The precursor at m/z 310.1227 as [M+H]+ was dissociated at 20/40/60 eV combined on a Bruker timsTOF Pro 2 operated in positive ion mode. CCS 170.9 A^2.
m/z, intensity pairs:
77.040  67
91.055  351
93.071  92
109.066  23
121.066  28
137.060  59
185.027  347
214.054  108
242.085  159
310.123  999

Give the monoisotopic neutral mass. 309.1147. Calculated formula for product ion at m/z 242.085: C11H16NO3S+. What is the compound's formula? C14H19N3O3S. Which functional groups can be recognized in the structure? methoxy; sulfonamide; benzene ring; imidazole. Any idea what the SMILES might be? COc1ccc(C)cc1S(=O)(=O)NCCCn1ccnc1.
